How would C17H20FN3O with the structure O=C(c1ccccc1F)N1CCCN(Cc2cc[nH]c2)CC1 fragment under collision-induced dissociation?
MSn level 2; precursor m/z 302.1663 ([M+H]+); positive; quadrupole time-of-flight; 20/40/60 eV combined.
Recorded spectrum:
w 0-5%:
152.0513
m 5-30%:
95.0295; 180.0827
s 30-100%:
80.0498; 123.0249; 223.1250
